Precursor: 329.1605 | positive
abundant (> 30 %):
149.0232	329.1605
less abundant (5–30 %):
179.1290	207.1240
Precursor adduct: [M+H]+
Candidate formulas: C17H20N4O3 (-1.0 ppm), C13H24F3N2O2P (+1.4 ppm), C12H21ClN8O (+1.6 ppm), C14H29FO3S2 (-3.0 ppm), C12H29ClN4S2 (+3.1 ppm); 23 CHNOPSFCl formulas within 5 ppm
Which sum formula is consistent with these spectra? C17H20N4O3
Major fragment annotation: 207.1240 C10H15N4O+; 179.1290 C9H15N4+; 149.0232 C8H5O3+
Rings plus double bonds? 10
Molecular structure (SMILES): CCn1cnnc1C1CCN(C(=O)c2ccc3c(c2)OCO3)CC1
Instrument: Orbitrap ID-X
Energy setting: NCE 20%
